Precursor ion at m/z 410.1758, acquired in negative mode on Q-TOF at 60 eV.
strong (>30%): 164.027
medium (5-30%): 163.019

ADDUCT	[M-H]-
CANDIDATE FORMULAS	C13H28F3N3O8 (+0.6 ppm), C22H26ClN5O (+1.2 ppm), C22H25N3O5 (+8.9 ppm); 105 CHNOPSFCl formulas within 10 ppm
FORMULA	C22H26ClN5O
FRAGMENTS	164.027 C9H7ClN-
SMILES	Cc1[nH]c2ccc(Cl)cc2c1C(=O)NC(C)CN1CCN(c2ccccn2)CC1
